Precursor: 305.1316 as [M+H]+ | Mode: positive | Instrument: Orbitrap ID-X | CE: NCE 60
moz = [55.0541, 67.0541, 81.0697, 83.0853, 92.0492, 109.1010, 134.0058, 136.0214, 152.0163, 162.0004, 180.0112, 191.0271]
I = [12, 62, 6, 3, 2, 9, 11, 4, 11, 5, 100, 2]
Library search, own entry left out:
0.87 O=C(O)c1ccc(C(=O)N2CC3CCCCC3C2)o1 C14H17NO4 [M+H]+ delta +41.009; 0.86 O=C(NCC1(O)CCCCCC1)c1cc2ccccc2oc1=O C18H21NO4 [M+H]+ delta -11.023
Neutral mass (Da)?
304.1245
Which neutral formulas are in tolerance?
C16H20N2O2S (-0.7 ppm), C11H20F4N2OS (+3.5 ppm), C13H21FN2O3S (-4.5 ppm); 23 CHNOPSFCl formulas within 5 ppm
Q: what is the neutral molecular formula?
C16H20N2O2S
SMILES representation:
O=C(NCC(O)C1CCCCC1)c1nc2ccccc2s1
